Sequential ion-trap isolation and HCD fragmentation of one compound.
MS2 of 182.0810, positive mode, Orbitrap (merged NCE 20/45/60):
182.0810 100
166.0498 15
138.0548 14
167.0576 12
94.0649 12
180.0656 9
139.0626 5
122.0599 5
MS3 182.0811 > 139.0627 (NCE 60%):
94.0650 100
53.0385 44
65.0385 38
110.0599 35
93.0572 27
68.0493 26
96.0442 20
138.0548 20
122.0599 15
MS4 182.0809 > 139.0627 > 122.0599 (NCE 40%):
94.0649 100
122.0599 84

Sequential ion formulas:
C9H12NO3+ -(C2H3O)-> C7H9NO2+ -(HO)-> C7H8NO+
ADDUCT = [M+H]+
FORMULA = C9H11NO3
SMILES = c1c(C(=O)O)cc(CC)c(=O)n1C
